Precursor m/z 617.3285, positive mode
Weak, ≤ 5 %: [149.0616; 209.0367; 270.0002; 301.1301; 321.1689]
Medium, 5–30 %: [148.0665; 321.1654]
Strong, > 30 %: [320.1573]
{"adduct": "[2M+Na]+", "neutral_mass": "297.1689", "formula": "C14H23N3O4", "smiles": "COCCN(CC(=O)OC)C(=O)C(C)n1nc(C)cc1C", "instrument": "Bruker timsTOF Pro 2", "collision_energy": "60 eV", "ccs": "231.6"}
